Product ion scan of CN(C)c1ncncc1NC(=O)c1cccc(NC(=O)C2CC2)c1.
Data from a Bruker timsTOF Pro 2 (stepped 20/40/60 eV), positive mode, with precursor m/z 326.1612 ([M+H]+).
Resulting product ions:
m/z:69.0340 abundance:7 label:C4H5O+
m/z:92.0500 abundance:4 label:C6H6N+
m/z:94.0292 abundance:2
m/z:109.0638 abundance:2
m/z:115.0545 abundance:4
m/z:117.0576 abundance:7 label:C8H7N+
m/z:120.0447 abundance:2 label:C7H6NO+
m/z:123.0669 abundance:3 label:C5H7N4+
m/z:132.0448 abundance:2 label:C8H6NO+
m/z:132.0805 abundance:4 label:C9H10N+
m/z:145.0526 abundance:3 label:C7H5N4+
m/z:160.0760 abundance:21 label:C10H10NO+
m/z:188.0712 abundance:100 label:C11H10NO2+
m/z:326.1618 abundance:83 label:C17H20N5O2+
Ion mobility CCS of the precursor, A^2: 182.3
